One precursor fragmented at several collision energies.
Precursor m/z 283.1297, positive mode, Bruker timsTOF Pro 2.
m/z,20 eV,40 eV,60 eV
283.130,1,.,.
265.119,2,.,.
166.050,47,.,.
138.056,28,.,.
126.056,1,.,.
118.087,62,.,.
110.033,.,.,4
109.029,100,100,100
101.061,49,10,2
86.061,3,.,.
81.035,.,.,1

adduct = [M+H]+
fragments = 166.050 C8H8NO3+, 138.056 C7H8NO2+, 118.087 C5H12NO2+, 109.029 C6H5O2+, 101.061 C5H9O2+
formula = C13H18N2O5
smiles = COC(=O)CCCNC(=O)CNC(=O)c1ccoc1C
